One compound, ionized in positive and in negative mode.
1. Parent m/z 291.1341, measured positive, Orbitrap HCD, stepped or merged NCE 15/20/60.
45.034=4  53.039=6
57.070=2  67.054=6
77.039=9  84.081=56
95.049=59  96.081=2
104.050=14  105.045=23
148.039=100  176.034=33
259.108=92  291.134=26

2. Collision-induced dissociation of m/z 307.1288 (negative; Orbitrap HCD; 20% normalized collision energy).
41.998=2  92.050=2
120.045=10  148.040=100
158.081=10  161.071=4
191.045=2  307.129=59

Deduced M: 308.1374 from 291.1341 as [M+H-H2O]+, 308.1361 from 307.1288 as [M-H]-.
{"formula": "C15H20N2O5", "fragments": "from the [M+H-H2O]+ precursor, 259.108 C14H15N2O3+; 176.034 C9H6NO3+; 148.039 C8H6NO2+; 95.049 C6H7O+; 84.081 C5H10N+", "smiles": "COCCC(C)(O)CNC(=O)Cn1c(=O)oc2ccccc21"}
